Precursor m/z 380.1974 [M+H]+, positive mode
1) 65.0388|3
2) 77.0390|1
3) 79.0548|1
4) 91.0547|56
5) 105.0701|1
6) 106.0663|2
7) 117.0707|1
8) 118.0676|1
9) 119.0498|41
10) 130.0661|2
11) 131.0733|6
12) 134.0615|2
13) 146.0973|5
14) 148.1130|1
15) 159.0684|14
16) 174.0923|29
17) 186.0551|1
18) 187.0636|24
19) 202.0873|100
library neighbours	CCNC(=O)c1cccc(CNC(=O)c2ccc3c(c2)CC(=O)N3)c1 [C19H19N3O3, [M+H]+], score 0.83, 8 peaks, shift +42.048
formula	C22H25N3O3
fragments	202.0873 C12H12NO2+; 187.0636 C11H9NO2+; 174.0923 C11H12NO+; 159.0684 C10H9NO+; 146.0973 C10H12N+; 131.0733 C9H9N+; 119.0498 C8H7O+; 91.0547 C7H7+
smiles	CCNC(=O)c1cccc(CNC(=O)c2ccc3c(c2)C(C)(C)C(=O)N3C)c1
instrument	Bruker timsTOF Pro 2
collision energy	60 eV
ccs	204.6
